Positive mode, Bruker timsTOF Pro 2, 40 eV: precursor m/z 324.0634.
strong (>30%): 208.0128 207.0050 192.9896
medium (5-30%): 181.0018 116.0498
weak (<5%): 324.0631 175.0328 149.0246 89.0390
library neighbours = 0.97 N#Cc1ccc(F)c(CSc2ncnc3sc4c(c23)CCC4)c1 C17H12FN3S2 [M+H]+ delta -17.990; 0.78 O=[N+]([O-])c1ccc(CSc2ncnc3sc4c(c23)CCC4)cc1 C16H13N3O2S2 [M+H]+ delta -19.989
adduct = [M+H]+
candidate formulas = C7H16Cl2FN5O4 (-0.7 ppm), C9H6F5N7O (+2.2 ppm), C17H13N3S2 (+3.2 ppm), C8H19ClNO8P (+7.6 ppm); 82 CHNOPSFCl formulas within 10 ppm
formula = C17H13N3S2
smiles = N#Cc1ccc(CSc2ncnc3sc4c(c23)CCC4)cc1
